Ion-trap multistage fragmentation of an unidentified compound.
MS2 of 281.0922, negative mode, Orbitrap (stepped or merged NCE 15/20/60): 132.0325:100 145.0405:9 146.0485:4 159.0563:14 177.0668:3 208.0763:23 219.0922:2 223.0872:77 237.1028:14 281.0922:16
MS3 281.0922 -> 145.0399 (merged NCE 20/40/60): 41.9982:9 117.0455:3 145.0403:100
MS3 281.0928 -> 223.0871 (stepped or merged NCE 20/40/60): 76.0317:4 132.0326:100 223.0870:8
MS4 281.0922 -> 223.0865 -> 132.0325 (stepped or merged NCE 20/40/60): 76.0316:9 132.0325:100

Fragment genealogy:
C16H13N2O3- -(C8H8O2)-> C8H5N2O-
C16H13N2O3- -(C2H2O2)-> C14H11N2O- -(C7H7)-> C7H4N2O-
Question: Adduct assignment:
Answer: [M-H]-
Question: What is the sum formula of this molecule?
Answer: C16H14N2O3
Question: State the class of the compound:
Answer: Benzopyrazoles / Indazoles
Question: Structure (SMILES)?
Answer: O=C(O)COc1nn(Cc2ccccc2)c2ccccc12
Question: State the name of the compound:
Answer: bendazac
